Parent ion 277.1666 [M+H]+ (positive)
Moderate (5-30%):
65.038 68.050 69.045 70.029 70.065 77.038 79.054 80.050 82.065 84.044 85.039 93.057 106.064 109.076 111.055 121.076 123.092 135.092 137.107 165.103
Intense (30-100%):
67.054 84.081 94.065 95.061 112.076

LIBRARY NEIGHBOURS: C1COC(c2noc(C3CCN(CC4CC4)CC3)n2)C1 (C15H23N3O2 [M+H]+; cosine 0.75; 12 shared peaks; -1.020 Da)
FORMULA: C14H20N4O2
RDBE: 7
SMILES: Cc1nnc(C2CN(CC3(C#N)CCC3)CC(C)O2)o1
INSTRUMENT: Bruker timsTOF Pro 2
COLLISION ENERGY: 60 eV
CCS: 169.7
